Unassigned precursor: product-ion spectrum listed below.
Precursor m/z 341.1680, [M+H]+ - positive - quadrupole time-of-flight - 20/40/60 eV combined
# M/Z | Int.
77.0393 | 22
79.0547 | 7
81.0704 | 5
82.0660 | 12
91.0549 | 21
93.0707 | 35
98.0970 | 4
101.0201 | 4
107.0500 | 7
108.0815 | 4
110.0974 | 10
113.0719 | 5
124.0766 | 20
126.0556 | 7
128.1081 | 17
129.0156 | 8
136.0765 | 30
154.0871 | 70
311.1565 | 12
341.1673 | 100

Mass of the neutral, [M+H]+ basis: 341.1680 - 1.0073 = 340.1607 Da
formula_candidates=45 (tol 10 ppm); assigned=C17H22F2N2O3; error=+2.6 ppm; rdbe=7
Annotated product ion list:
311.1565 C16H21F2N2O2+, loss of formaldehyde (CH2O)
129.0156 C6H3F2O+, loss of C11H20N2O2
128.1081 C7H14NO+, loss of C10H9F2NO2
110.0974 C7H12N+, loss of C10H11F2NO3
82.0660 C5H8N+, loss of C12H15F2NO3
81.0704 C6H9+, loss of C11H14F2N2O3
79.0547 C6H7+, loss of C11H16F2N2O3
Rough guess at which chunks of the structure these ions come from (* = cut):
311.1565 *CC1(*)CCN(C(=O)NC(C)COc2ccc(F)cc2F)CC1
129.0156 *Oc1ccc(F)cc1F
128.1081 *N1CCC2(CCO2)CC1
The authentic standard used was N-[1-(2,4-difluorophenoxy)propan-2-yl]-1-oxa-7-azaspiro[3.5]nonane-7-carboxamide, C17H22F2N2O3, SMILES CC(COc1ccc(F)cc1F)NC(=O)N1CCC2(CCO2)CC1.
